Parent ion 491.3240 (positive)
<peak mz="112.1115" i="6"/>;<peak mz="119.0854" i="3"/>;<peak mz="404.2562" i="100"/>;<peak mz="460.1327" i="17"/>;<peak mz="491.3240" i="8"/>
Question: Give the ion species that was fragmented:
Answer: [M+H]+
Question: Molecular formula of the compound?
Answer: C27H38N8O
Question: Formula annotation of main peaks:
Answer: 404.2562 C23H30N7+
Question: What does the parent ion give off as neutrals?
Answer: C4H9NO (morpholine) to 404.2562
Question: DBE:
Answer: 13
Question: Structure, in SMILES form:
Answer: NC1CCC(Nc2nc(Nc3ccc(CN4CCOCC4)cc3)c3ncn(C4CCCC4)c3n2)CC1
Question: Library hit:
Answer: FLT3-IN-3
Question: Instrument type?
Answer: Orbitrap ID-X
Question: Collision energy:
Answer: NCE 20
